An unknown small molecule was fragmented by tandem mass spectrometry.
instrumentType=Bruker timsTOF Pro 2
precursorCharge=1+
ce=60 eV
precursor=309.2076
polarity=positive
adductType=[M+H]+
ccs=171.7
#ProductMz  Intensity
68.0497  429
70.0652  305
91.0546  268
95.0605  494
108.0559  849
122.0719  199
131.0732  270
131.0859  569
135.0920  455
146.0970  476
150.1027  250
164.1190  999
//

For [M+H]+ the neutral molecule weighs 309.2076 - 1.0073 = 308.2003.
Q: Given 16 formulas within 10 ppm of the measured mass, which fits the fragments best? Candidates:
C19H24N4 +0.7 ppm, 100%
C16H25FN4O -3.0 ppm, 100%
C18H29ClN2 -5.2 ppm, 77%
Tied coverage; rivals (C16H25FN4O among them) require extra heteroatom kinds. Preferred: C19H24N4, +0.7 ppm, RDBE 10.
MS2 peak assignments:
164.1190 C9H14N3+, loss of C10H11N
146.0970 C10H12N+, loss of C9H13N3
131.0859 C10H11+, loss of C9H14N4
131.0732 C9H9N+, loss of C10H16N3
108.0559 C5H6N3+, loss of C14H19N
95.0605 C5H7N2+, loss of C14H18N2
91.0546 C7H7+, loss of C12H18N4; benzyl/tropylium
70.0652 C4H8N+, loss of C15H17N3; pyrrolinium (proline/pyrrolidine immonium)
68.0497 C4H6N+, loss of C15H19N3
This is 5-methyl-N-{[2-(pyrrolidin-1-yl)pyrimidin-5-yl]methyl}-2,3-dihydro-1H-inden-1-amine (C19H24N4): Cc1ccc2c(c1)CCC2NCc1cnc(N2CCCC2)nc1
